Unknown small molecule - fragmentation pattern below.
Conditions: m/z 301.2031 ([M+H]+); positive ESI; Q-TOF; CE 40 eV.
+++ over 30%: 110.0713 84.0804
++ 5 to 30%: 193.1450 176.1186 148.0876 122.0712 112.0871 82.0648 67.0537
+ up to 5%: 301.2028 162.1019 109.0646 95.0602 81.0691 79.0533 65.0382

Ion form [M+H]+; neutral M computed as 301.2031 - 1.0073 = 300.1958.
Taking C17H24N4O from the 11 candidates at 10 ppm (+2.7 ppm error, RDBE 8).
The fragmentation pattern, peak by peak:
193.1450 C10H17N4+, loss of C7H8O
176.1186 C10H14N3+, loss of C7H11NO
110.0713 C5H8N3+, loss of C12H17NO
84.0804 C5H10N+, loss of C12H15N3O; tetrahydropyridinium (piperidine type)
67.0537 C5H7+, loss of C12H18N4O
Annotated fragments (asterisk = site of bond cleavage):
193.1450 *N1CCC(Nc2ccc(C)nn2)CC1
176.1186 *CCC(CC*)Nc1ccc(C)nn1
110.0713 *Nc1ccc(C)nn1
84.0804 *C1CCN(*)CC1
Spectrum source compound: Cc1ccc(NC2CCN(C(=O)CC3C=CCC3)CC2)nn1, C17H24N4O.
